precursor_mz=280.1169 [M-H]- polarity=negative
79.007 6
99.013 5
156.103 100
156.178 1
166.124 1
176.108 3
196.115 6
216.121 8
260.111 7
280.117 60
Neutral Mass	281.1239
Formula	C12H18F3NO3
Smiles	CC1CCC(NC(=O)CCC(F)(F)F)(C(=O)O)CC1
Name	4-methyl-1-(4,4,4-trifluorobutanamido)cyclohexane-1-carboxylic acid
Instrument	Bruker timsTOF Pro 2
Collision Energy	stepped 20/40/60 eV
Ccs	163.1
